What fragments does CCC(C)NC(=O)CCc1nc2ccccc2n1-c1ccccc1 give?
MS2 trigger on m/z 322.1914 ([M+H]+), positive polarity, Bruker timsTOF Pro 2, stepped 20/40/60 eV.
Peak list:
249.103, 100 C16H13N2O+
207.092, 85 C14H11N2+
322.192, 65 C20H24N3O+
206.084, 39 C14H10N2+
248.118, 14 C16H14N3+
CCS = 183.9
